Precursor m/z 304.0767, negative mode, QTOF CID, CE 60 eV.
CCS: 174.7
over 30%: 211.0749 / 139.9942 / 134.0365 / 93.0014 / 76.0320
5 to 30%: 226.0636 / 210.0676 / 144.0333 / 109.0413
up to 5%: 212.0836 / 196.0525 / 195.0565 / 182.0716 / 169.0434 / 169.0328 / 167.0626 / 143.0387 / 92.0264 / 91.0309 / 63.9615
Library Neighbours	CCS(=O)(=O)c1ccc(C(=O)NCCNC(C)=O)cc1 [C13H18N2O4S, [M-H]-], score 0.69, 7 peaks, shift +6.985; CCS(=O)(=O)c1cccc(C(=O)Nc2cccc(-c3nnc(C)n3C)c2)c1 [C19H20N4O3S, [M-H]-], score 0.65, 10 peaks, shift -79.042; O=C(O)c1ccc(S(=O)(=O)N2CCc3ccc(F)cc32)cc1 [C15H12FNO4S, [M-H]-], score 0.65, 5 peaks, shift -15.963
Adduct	[M-H]-
Candidate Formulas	C7H21ClN5O2PS (-0.8 ppm), C14H15N3O3S (+1.8 ppm), C11H22ClF2NS2 (-3.4 ppm), C8H15ClF3N5O2 (-8.7 ppm); 52 CHNOPSFCl formulas within 10 ppm
Formula	C14H15N3O3S
Fragments	210.0676 C12H8N3O-, 134.0365 C6H4N3O-, 93.0014 C2H5O2S-, 76.0320 C6H4-, 63.9615 O2S-
Rdbe	9
Groups	amide; sulfone; benzene ring; pyrimidine
Smiles	CCS(=O)(=O)c1ccc(C(=O)Nc2ccnc(C)n2)cc1
